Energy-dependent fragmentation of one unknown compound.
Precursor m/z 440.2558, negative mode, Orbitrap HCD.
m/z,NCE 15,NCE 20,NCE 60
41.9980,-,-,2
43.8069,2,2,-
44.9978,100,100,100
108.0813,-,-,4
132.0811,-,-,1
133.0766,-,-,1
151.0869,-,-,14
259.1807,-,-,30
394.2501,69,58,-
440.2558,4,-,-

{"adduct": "[M+HCOO]-", "formula": "C24H33N3O2", "smiles": "CCc1ccc(CNC(=O)CC2CCN(C(=O)c3[nH]c(C)c(C)c3C)CC2)cc1"}
